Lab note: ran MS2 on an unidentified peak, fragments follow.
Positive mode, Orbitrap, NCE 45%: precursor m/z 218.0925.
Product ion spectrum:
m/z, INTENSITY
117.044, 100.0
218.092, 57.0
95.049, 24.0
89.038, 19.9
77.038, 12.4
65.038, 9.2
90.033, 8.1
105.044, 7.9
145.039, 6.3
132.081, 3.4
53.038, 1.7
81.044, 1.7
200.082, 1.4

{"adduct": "[M+H]+", "neutral_mass": "217.0851", "precursor_ion": "C11H12N3O2+", "fragments": "77.038 C6H5+", "diagnostic_ions": "77.038 = phenyl", "formula": "C11H11N3O2", "rdbe": "8", "groups": "carboxylic acid; benzene ring", "smiles": "CCc1nc(C(=O)O)nn1-c1ccccc1"}
